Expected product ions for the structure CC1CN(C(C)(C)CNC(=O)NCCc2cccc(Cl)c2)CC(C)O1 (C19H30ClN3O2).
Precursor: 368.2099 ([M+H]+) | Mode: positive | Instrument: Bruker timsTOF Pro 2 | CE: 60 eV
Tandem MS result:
peak_mz	70.0654	72.0809	77.0389	81.0701	98.0968	103.0547	116.1075	139.0311	170.1549
height	40	999	113	24	530	564	213	486	24
label	C4H8N+	C4H10N+	C6H5+	C6H9+	C6H12N+	C8H7+	C6H14NO+	C8H8Cl+	C10H20NO+
Ion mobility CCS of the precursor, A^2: 183.6
